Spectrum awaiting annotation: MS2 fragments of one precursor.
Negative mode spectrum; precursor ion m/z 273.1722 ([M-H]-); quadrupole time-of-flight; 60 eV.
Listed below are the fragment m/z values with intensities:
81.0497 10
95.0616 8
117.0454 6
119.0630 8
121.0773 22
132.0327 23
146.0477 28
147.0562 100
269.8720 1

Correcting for [M-H]-, the parent compound comes out at 273.1722 + 1.0073 = 274.1795 Da.
Candidate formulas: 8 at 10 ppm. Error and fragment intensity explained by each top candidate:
C15H22N4O +0.4 ppm, 91%
C10H22F4N4 +5.2 ppm, 73%
C8H19FN10 +6.0 ppm, 63%
Top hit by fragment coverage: C15H22N4O [+0.4 ppm, RDBE 7]
Candidate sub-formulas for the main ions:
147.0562 C8H7N2O-, loss of C7H14N2
146.0477 C8H6N2O-, loss of C7H15N2
132.0327 C7H4N2O-, loss of C8H17N2
121.0773 C7H9N2-, loss of C8H12N2O
95.0616 C5H7N2-, loss of C10H14N2O
Substructure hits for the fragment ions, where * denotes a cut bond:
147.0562 *C(=O)Nc1cc(C)ncc1C
121.0773 *Nc1cc(C)ncc1C
Formula C15H22N4O - structure Cc1cc(NC(=O)N2CC(N)C3(CCC3)C2)c(C)cn1.
